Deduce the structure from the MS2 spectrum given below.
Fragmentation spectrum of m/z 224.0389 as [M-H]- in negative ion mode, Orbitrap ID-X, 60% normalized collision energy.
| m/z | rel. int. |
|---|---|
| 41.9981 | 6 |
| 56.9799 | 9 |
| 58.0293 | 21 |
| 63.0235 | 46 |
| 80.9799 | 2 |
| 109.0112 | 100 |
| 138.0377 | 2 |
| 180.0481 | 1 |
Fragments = 109.0112 C6H5S-, 58.0293 C2H4NO-, 41.9981 CNO-
Formula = C10H11NO3S
Smiles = CC(=O)N1CCc2sc(C(=O)O)cc2C1
